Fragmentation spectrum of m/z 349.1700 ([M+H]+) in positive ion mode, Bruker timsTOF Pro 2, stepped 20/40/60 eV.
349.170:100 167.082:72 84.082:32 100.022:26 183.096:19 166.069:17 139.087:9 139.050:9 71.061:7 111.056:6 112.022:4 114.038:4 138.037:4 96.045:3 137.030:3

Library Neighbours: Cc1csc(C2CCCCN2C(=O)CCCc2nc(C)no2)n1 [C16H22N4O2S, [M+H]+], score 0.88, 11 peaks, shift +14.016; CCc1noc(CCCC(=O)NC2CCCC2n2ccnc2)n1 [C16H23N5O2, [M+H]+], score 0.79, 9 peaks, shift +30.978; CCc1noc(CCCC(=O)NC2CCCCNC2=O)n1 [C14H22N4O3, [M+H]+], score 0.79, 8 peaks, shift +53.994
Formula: C17H24N4O2S
Diagnostic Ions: 84.082 = tetrahydropyridinium (piperidine type)
Name: 4-(3-ethyl-1,2,4-oxadiazol-5-yl)-1-[2-(4-methyl-1,3-thiazol-2-yl)piperidin-1-yl]butan-1-one
Smiles: CCc1noc(CCCC(=O)N2CCCCC2c2nc(C)cs2)n1
